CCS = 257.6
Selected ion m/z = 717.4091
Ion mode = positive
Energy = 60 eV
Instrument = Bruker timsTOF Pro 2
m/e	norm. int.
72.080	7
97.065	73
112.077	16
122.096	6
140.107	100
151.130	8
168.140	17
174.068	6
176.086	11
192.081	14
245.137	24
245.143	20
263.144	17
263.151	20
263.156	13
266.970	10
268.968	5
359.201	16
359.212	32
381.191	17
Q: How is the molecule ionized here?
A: [2M+H]+
Q: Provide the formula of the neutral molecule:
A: C19H26N4O3
Q: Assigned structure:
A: CC1(C)CN(C(=O)C2CC2(C)C)CC2(CN(C(=O)c3cnccn3)C2)O1
